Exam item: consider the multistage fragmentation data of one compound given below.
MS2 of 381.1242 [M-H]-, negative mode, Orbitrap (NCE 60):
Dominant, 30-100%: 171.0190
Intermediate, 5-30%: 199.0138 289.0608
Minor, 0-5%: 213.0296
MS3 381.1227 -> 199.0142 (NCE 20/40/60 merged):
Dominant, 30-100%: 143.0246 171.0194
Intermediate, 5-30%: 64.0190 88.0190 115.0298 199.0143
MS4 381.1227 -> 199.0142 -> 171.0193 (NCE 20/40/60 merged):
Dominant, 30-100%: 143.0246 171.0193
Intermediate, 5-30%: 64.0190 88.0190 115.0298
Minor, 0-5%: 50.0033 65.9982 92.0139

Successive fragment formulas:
C24H17N2O3- -(C14H14)-> C10H3N2O3- -(CO)-> C9H3N2O2-
1. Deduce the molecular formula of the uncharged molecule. C24H18N2O3
2. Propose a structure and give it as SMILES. N#Cc1c[nH]c2cc(OCc3ccccc3)c(OCc3ccccc3)cc2c1=O
